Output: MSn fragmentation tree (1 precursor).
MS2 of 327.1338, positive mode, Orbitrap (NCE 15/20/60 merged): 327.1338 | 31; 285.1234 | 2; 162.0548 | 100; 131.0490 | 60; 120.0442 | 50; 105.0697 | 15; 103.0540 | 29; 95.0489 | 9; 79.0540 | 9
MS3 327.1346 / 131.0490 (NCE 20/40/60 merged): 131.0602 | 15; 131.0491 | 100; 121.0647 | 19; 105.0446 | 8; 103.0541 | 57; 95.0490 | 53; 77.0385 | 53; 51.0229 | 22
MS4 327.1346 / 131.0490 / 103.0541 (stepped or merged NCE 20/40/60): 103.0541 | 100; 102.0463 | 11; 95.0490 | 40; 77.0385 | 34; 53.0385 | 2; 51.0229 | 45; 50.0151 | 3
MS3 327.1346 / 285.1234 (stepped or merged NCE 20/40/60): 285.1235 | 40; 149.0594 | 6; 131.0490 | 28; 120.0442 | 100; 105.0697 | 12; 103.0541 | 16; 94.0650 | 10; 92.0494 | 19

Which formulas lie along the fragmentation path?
C18H19N2O4+, minus C9H12N2O3 gives C9H7O+, minus CO gives C8H7+
C18H19N2O4+, minus C2H2O gives C16H17N2O3+
Adduct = [M+H]+
Formula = C18H18N2O4
Smiles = CC(=O)Nc1ccc(C(=O)NCCc2ccc(C(=O)O)cc2)cc1
